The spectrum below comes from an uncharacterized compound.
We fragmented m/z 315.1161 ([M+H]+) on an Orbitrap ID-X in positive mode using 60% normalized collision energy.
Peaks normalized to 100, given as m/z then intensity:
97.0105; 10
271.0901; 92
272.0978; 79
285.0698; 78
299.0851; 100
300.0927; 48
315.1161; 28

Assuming [M+H]+, subtracting the adduct gives 315.1161 - 1.0073 = 314.1088 Da for the neutral.
Elemental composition C17H18N2O2S (-0.2 ppm, RDBE 10), picked from 25 formulas within 5 ppm.
Reading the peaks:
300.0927 C16H16N2O2S+, loss of a methyl radical (CH3)
299.0851 C16H15N2O2S+, loss of CH4
285.0698 C15H13N2O2S+, loss of C2H6
272.0978 C15H16N2OS+, loss of C2H3O
271.0901 C15H15N2OS+, loss of C2H4O
All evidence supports C17H18N2O2S with the connectivity c1cccc2c1c(C(O)CNC(=O)c1cc(C)cs1)cn2C.
